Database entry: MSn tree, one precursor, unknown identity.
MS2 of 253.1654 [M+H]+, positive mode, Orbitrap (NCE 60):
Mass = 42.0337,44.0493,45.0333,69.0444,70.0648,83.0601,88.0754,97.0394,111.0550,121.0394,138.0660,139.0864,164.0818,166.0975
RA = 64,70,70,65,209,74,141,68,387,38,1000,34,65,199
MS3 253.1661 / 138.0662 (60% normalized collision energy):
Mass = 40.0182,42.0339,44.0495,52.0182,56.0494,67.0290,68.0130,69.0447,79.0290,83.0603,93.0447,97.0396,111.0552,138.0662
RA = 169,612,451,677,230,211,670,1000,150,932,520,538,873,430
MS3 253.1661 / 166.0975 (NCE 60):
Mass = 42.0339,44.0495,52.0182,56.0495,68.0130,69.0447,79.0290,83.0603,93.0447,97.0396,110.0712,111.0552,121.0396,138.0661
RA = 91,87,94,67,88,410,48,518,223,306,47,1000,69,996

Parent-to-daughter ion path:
C12H21N4O2+, minus C6H13NO gives C6H8N3O+
C12H21N4O2+, minus C4H9NO gives C8H12N3O+
1. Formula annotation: C12H20N4O2
2. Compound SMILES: O=c1c(N2CCN(CCO)CC2)nccn1CC
